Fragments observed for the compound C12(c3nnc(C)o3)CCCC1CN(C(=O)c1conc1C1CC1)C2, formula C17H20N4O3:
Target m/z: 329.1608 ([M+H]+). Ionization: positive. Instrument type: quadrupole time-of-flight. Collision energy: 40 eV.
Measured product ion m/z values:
s above 30% of base peak | 108.045 / 136.040 / 165.103 / 194.130
m 5-30% | 68.013 / 80.050 / 108.082 / 110.097 / 151.087 / 163.088 / 192.114 / 220.110
